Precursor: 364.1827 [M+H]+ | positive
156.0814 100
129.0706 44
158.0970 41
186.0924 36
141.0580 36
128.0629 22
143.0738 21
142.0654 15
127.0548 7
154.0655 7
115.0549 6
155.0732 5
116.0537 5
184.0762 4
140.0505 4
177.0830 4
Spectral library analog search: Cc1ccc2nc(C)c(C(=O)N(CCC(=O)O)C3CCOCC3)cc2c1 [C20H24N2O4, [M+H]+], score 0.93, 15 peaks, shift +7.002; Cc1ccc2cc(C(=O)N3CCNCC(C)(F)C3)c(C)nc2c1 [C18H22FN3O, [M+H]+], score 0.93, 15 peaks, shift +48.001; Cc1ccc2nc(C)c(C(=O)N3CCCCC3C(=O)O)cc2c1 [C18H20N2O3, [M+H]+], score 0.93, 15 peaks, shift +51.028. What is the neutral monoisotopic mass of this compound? 363.1747. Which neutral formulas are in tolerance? C24H26ClN (+0.1 ppm), C22H22FN3O (+2.0 ppm), C12H23F2N9S (-3.0 ppm), C15H29ClF3NO3 (-9.3 ppm); 53 CHNOPSFCl formulas within 10 ppm. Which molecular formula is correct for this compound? C22H22FN3O. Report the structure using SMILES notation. Cc1ccc2nc(C)c(C(=O)N3CCN(c4ccccc4F)CC3)cc2c1. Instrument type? Bruker timsTOF Pro 2. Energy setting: 60 eV. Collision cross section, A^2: 194.6.
